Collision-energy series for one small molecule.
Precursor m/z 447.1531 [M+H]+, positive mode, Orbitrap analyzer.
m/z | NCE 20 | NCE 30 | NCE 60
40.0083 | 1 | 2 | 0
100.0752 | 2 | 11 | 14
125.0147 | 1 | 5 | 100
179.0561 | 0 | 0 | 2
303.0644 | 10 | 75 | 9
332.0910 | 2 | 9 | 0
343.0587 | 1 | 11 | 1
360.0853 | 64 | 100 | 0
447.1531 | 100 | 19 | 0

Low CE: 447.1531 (C20H24ClN6O4+) most intense. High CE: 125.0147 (C7H6Cl+) most intense.
1. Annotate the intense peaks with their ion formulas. 360.0853 C16H15ClN5O3+, 343.0587 C16H12ClN4O3+, 303.0644 C14H12ClN4O2+, 125.0147 C7H6Cl+, 100.0752 C5H10NO+
2. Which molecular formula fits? C20H23ClN6O4
3. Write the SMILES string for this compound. Cn1c(=O)n(Cc2ccc(Cl)cc2)c(=O)c2c1nc(CN1CCOCC1)n2CC(N)=O
